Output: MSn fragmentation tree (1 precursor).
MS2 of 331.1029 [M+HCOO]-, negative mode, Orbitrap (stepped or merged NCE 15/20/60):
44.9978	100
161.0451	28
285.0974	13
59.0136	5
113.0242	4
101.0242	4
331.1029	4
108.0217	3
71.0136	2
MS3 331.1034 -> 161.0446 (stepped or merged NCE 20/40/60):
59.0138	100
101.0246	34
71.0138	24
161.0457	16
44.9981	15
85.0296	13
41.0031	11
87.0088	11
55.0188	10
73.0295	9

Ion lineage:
C14H19O9- -(C8H10O4)-> C6H9O5-
1. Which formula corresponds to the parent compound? C13H18O7
2. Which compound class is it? Organic oxygen compounds > Organooxygen compounds
3. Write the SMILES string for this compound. O(C)c1ccc(OC2OC(CO)C(O)C(O)C2O)cc1
4. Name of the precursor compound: Methylarbutin
